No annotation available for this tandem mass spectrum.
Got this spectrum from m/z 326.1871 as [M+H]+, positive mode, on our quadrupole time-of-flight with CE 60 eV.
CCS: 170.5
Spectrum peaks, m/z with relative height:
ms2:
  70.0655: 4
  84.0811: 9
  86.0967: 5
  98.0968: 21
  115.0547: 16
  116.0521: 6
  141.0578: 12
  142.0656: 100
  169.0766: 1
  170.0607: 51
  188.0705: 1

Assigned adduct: [M+H]+. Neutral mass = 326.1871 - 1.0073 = 325.1798 Da.
10 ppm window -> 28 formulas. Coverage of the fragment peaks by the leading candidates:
C12H23N9S +0.3 ppm, 74%
C19H23N3O2 +2.4 ppm, 97%
C9H21F2N9O2 +3.7 ppm, 85%
C14H21F2N7 -8.7 ppm, 74%
C24H23N -9.9 ppm, 74%
The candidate C19H23N3O2 wins on explained fragment intensity; error +2.4 ppm, RDBE 10.
The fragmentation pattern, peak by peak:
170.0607 C11H8NO+, loss of C8H16N2O
142.0656 C10H8N+, loss of C9H16N2O2
141.0578 C10H7N+, loss of C9H17N2O2
Match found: C19H23N3O2 / O=C1CCN(C(=O)Cc2ccc3cccnc3c2)CCCCCN1
